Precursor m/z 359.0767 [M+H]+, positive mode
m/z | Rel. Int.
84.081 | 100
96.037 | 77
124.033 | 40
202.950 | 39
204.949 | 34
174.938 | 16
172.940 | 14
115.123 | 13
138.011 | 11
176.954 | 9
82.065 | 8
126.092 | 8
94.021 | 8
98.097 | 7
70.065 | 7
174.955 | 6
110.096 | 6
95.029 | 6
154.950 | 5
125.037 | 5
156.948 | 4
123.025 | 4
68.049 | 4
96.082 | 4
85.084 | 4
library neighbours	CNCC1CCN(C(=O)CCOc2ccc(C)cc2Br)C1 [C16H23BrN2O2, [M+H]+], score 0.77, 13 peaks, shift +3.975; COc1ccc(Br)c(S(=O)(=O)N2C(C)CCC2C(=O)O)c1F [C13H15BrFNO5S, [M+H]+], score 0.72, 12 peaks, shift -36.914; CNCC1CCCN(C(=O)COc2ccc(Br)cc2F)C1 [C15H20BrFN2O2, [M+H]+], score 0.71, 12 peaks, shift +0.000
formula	C15H20BrFN2O2
precursor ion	C15H21BrFN2O2+
fragments	124.033 C7H5FO+, 96.037 C6H5F+, 84.081 C5H10N+
groups	amide; secondary amine; benzene ring; pyrrolidine; aryl fluoride; aryl bromide
smiles	CNCC1CCN(C(=O)CCOc2ccc(Br)cc2F)C1
name	3-(4-bromo-2-fluorophenoxy)-1-{3-[(methylamino)methyl]pyrrolidin-1-yl}propan-1-one
instrument	Bruker timsTOF Pro 2
collision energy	60 eV
ccs	169.3
